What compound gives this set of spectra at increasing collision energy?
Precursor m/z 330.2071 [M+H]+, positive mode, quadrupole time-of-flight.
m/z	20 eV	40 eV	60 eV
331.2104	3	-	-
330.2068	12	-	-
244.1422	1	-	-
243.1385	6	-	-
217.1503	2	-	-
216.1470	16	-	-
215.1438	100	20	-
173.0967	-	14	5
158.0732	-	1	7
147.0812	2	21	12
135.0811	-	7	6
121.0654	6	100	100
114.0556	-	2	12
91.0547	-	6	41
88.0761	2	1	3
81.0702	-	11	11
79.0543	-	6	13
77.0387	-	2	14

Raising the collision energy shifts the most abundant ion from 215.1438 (C15H19O+) to 121.0654 (C8H9O+).
Fragment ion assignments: 215.1438 C15H19O+; 173.0967 C12H13O+; 147.0812 C10H11O+; 121.0654 C8H9O+; 114.0556 C5H8NO2+; 91.0547 C7H7+; 81.0702 C6H9+; 79.0543 C6H7+
MolecularFormula: C20H27NO3
Write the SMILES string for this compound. COc1cccc(CC2(C(=O)N3CCOCC3)CC3CCC2C3)c1
